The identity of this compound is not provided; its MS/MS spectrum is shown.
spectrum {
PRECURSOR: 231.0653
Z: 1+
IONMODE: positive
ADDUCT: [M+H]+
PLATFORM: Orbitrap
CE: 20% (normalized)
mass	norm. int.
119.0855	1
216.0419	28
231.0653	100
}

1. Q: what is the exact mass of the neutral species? 230.0579
2. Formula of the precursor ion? C13H11O4+
3. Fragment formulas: 216.0419 C12H8O4+
4. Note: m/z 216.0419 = C12H8O4+
5. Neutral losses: CH3 (a methyl radical) to 216.0419
6. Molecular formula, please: C13H10O4
7. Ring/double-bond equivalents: 9
8. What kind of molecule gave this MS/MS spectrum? Benzopyrans / 1-benzopyrans
9. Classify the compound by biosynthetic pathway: Polyketides / Chromanes / Chromones
10. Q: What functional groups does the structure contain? methoxy; benzene ring; furan
11. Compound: Visnagin
12. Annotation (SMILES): COc1c2ccoc2cc2oc(C)cc(=O)c12
